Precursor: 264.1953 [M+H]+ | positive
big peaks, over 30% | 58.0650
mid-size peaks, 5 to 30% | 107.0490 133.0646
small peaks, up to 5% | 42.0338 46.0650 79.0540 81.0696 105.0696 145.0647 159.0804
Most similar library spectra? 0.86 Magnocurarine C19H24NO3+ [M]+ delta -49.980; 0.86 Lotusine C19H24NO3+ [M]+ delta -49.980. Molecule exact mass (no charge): 263.1885. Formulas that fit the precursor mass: C11H26ClN5 (+1.3 ppm), C16H25NO2 (-1.9 ppm), C9H22FN7O (+3.9 ppm); 4 CHNOPSFCl formulas within 5 ppm. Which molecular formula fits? C16H25NO2. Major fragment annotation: 133.0646 C9H9O+; 107.0490 C7H7O+; 58.0650 C3H8N+. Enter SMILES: CN(C)CC(c1ccc(O)cc1)C1(O)CCCCC1. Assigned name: Desvenlafaxine. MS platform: Orbitrap ID-X. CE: NCE 60.
